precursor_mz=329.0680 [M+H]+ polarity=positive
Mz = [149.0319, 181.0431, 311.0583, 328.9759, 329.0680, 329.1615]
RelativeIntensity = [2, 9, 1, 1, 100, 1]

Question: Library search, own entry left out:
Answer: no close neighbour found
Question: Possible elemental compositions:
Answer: C13H11F3N4OS (+0.5 ppm), C10H18ClFN4OS2 (+3.9 ppm), C10H13ClN8OS (-4.4 ppm), C12H15F3O5S (+4.6 ppm), C18H8F4N2 (-5.0 ppm); 47 CHNOPSFCl formulas within 5 ppm
Question: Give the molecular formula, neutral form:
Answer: C13H11F3N4OS
Question: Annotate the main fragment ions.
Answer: 181.0431 C8H9N2OS+
Question: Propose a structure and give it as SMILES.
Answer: O=C(Nc1nc2c(s1)CCCC2)c1nccc(C(F)(F)F)n1
Question: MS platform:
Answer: Orbitrap ID-X
Question: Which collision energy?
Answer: NCE 20%
